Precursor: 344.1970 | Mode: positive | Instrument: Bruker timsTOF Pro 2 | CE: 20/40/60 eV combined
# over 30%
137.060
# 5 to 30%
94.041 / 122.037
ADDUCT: [M+H]+
FORMULA: C19H25N3O3
RDBE: 9
SMILES: COc1cc(CNC(=O)Cn2cc(C)cn2)ccc1OC1CCCC1
NAME: N-{[4-(cyclopentyloxy)-3-methoxyphenyl]methyl}-2-(4-methyl-1H-pyrazol-1-yl)acetamide
